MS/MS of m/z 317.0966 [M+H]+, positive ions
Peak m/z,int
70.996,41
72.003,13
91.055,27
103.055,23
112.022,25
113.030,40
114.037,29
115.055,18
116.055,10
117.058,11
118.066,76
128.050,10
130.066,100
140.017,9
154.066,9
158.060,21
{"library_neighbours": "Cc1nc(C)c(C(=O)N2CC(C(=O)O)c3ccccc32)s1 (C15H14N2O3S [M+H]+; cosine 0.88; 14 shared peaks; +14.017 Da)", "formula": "C16H16N2O3S", "fragments": "130.066 C9H8N+; 118.066 C8H8N+; 113.030 C5H7NS+", "diagnostic_ions": "91.055 = benzyl/tropylium", "smiles": "Cc1nc(C)c(C(=O)N2CC(CC(=O)O)c3ccccc32)s1", "instrument": "Bruker timsTOF Pro 2", "collision_energy": "60 eV", "ccs": "172.7"}
